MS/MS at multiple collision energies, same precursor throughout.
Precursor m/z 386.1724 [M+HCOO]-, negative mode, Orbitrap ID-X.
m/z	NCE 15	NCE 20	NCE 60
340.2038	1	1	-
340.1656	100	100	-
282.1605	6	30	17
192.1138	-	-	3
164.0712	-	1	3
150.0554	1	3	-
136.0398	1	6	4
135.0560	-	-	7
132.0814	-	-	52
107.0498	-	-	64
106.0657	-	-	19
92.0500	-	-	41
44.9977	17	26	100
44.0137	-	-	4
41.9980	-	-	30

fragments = 340.1656 C19H22N3O3-, 282.1605 C17H20N3O-, 132.0814 C9H10N-, 107.0498 C7H7O-, 106.0657 C7H8N-, 92.0500 C6H6N-, 41.9980 CNO-
formula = C19H23N3O3
smiles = Cc1cccc(OCC(=O)NCCCNC(=O)c2ccc(C)nc2)c1
